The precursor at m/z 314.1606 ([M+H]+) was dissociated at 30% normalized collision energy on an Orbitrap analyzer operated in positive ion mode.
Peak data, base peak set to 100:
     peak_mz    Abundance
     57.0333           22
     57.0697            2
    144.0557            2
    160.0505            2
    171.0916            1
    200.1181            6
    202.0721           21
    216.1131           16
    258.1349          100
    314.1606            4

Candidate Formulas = C16H27NOS2 (-0.3 ppm), C16H19N5O2 (-1.8 ppm), C9H24FN7S2 (+4.7 ppm); 13 CHNOPSFCl formulas within 5 ppm
Formula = C16H19N5O2
Name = N-[4-(1-isobutyl-1H-benzimidazol-2-yl)-1,2,5-oxadiazol-3-yl]propanamide
Smiles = CCC(=O)Nc1nonc1-c1nc2ccccc2n1CC(C)C
